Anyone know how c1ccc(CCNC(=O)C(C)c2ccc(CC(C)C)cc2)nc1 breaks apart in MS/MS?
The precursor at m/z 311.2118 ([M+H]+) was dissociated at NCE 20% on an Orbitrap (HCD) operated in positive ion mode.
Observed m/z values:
Low: 161.132 [C12H17+]
Mid: 123.091 [C7H11N2+]
High: 311.212 [C20H27N2O+] / 106.064 [C7H8N+]
